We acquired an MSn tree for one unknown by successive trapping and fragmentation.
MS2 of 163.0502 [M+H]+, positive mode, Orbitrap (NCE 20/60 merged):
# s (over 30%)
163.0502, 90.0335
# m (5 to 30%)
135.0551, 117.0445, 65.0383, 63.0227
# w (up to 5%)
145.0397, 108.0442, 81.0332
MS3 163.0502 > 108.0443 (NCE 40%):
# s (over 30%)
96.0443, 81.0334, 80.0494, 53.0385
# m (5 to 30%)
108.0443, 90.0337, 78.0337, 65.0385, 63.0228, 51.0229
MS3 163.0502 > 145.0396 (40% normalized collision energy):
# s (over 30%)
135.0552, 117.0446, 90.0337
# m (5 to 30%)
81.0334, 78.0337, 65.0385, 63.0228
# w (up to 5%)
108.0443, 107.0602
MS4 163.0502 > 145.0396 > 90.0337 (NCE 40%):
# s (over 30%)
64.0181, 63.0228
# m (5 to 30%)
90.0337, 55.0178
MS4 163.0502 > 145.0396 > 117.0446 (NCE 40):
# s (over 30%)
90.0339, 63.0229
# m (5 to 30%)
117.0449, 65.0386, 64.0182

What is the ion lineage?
C8H7N2O2+ -(C2HNO)-> C6H6NO+
C8H7N2O2+ -(H2O)-> C8H5N2O+ -(C2HNO)-> C6H4N+
C8H7N2O2+ -(H2O)-> C8H5N2O+ -(CO)-> C7H5N2+
1. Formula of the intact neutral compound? C8H6N2O2
2. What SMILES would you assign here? OC(=O)c1cn2ccccc2n1
